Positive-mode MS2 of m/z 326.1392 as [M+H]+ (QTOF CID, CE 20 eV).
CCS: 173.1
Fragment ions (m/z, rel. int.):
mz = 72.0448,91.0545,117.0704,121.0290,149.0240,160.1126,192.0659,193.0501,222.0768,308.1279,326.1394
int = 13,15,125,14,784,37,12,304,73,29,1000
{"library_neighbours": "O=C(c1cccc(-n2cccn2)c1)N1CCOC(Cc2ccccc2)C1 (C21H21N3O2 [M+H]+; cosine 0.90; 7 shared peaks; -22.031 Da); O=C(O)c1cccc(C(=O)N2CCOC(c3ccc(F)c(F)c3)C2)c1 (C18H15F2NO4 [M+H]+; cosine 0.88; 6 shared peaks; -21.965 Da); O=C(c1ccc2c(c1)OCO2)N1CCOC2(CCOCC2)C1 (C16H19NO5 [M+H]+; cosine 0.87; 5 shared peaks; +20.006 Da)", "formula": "C19H19NO4", "precursor_ion": "C19H20NO4+", "smiles": "O=C(O)c1cccc(C(=O)N2CCOC(Cc3ccccc3)C2)c1", "name": "3-(2-benzylmorpholine-4-carbonyl)benzoic acid"}
